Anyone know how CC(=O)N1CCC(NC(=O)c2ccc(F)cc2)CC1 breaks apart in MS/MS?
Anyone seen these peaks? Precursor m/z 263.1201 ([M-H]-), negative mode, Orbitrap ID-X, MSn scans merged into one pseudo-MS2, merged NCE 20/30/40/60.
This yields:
[41.9983, 12%]
[44.0139, 3%]
[70.0296, 5%]
[75.0239, 3%]
[95.0301, 40%]
[221.1091, 100%]
[263.1195, 27%]
